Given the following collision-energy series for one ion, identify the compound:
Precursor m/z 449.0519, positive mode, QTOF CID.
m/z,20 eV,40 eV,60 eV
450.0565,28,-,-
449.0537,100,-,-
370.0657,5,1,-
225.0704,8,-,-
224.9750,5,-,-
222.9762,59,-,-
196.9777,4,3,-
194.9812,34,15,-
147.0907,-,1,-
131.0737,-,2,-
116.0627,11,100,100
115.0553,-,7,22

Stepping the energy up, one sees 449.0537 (C20H22BrN2O3S+) lose its lead to 116.0627 (C9H8+).
- Which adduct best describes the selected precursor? [M+H]+
- Anyone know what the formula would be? C20H21BrN2O3S
- Proposed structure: c1(C2(C(=O)N3CCN(S(C)(=O)=O)c4ccccc4C3)CC2)cccc(Br)c1
- Putative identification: 4-[1-(3-bromophenyl)cyclopropanecarbonyl]-1-methanesulfonyl-2,3,4,5-tetrahydro-1H-1,4-benzodiazepine
